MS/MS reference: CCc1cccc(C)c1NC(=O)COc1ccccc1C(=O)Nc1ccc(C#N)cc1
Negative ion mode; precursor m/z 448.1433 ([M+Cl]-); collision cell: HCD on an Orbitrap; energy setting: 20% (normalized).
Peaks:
strong (>30%)	133.028 237.065 412.164
medium (5-30%)	117.045
weak (<5%)	89.024 268.132 294.111
